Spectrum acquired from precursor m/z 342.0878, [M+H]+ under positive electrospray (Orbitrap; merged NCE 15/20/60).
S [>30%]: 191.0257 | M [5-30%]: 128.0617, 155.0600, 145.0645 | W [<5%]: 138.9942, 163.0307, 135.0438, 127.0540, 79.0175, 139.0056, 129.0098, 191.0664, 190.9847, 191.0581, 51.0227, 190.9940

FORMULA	C19H16ClNO3
GROUPS	secondary amine; benzene ring; furan; aryl chloride
SMILES	Clc1cccc(-c2ccc(CNCc3ccc4c(c3)OCO4)o2)c1
